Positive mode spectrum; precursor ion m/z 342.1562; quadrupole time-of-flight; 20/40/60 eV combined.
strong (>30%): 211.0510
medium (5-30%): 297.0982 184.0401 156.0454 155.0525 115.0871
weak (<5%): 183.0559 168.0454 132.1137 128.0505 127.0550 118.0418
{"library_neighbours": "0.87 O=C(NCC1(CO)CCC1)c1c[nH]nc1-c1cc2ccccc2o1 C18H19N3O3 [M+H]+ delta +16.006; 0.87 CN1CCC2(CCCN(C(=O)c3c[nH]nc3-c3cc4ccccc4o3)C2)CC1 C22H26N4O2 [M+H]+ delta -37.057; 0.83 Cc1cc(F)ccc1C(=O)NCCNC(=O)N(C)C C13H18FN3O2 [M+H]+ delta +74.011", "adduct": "[M+H]+", "neutral_mass": "341.1488", "candidate_formulas": "C17H19N5O3 (+0.4 ppm), C14H28FNO3S2 (-1.6 ppm), C10H25ClN7O2P (-1.9 ppm), C14H26ClF2N3S (-4.3 ppm), C13H23N7S2 (+9.6 ppm); 43 CHNOPSFCl formulas within 10 ppm", "formula": "C17H19N5O3", "precursor_ion": "C17H20N5O3+", "smiles": "CN(C)C(=O)NCCNC(=O)c1c[nH]nc1-c1cc2ccccc2o1", "name": "3-(1-benzofuran-2-yl)-N-{2-[(dimethylcarbamoyl)amino]ethyl}-1H-pyrazole-4-carboxamide"}
